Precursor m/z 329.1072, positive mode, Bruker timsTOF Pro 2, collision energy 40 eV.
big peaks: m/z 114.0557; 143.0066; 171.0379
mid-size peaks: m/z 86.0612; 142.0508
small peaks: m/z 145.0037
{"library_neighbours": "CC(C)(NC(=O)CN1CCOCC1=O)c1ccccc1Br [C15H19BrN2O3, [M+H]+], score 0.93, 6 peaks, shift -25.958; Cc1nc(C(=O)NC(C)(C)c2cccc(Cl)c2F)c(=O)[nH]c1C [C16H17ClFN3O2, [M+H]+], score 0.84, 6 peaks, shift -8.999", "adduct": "[M+H]+", "formula": "C15H18ClFN2O3", "rdbe": "7", "smiles": "CC(C)(NC(=O)CN1CCOCC1=O)c1cccc(Cl)c1F"}
